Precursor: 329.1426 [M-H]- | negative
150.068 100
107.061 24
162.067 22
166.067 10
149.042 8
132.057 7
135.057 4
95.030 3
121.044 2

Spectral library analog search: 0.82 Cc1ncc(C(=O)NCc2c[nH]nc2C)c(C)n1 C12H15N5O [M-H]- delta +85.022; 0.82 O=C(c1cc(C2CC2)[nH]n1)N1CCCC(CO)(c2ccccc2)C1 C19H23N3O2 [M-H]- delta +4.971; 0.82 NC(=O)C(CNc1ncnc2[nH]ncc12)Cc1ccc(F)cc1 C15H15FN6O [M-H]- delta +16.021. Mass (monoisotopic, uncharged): 330.1492. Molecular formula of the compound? C17H19FN4O2. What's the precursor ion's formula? C17H18FN4O2-. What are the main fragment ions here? 166.067 C9H9FNO-, 162.067 C8H8N3O-, 150.068 C7H8N3O-, 149.042 C9H6FO-, 135.057 C7H7N2O-, 132.057 C7H6N3-, 107.061 C6H7N2-. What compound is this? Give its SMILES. NC(=O)C(CNC(=O)c1cc(C2CC2)[nH]n1)Cc1ccc(F)cc1. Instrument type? Bruker timsTOF Pro 2. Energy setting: 40 eV. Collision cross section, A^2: 183.4.
